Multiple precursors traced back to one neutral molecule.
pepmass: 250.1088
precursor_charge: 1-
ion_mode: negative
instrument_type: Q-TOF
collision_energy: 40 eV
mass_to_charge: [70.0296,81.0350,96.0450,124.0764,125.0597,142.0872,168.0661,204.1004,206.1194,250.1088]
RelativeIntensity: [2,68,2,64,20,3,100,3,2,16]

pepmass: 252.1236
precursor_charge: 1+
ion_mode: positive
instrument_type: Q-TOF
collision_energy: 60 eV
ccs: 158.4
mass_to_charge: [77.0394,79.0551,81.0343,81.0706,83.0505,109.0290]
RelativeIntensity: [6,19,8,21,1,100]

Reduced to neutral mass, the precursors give 251.1161 from 250.1088 as [M-H]-; 251.1163 from 252.1236 as [M+H]+.
formula	C13H17NO4
fragments	from the [M+H]+ precursor, 109.0290 C6H5O2+; 81.0706 C6H9+; 81.0343 C5H5O+; 79.0551 C6H7+; 77.0394 C6H5+
smiles	Cc1ccoc1C(=O)NC1CCC(C(=O)O)CC1
